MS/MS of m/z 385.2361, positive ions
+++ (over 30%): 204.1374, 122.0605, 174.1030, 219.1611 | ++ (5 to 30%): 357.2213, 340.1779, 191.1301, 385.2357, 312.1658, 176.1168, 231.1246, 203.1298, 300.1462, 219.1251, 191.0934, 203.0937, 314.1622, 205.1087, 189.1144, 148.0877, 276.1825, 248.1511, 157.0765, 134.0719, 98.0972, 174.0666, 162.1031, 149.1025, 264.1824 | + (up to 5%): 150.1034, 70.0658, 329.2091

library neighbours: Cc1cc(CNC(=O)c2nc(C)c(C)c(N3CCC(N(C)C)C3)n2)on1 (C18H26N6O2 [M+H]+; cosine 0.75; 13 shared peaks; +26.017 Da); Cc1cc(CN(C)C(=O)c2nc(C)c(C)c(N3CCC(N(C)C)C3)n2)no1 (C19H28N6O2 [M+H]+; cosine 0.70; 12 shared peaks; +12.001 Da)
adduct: [M+H]+
neutral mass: 384.2274
formula: C20H28N6O2
fragments: 340.1779 C18H22N5O2+; 231.1246 C12H15N4O+; 219.1611 C12H19N4+; 203.1298 C11H15N4+; 191.1301 C10H15N4+; 176.1168 C10H14N3+; 174.1030 C10H12N3+; 122.0605 C7H8NO+
neutral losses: C2H7N (dimethylamine or ethylamine) to 340.1779
smiles: Cc1nc(C(=O)N2CCc3c(C)noc3C2)nc(N2CCC(N(C)C)C2)c1C
instrument: Bruker timsTOF Pro 2
collision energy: 40 eV
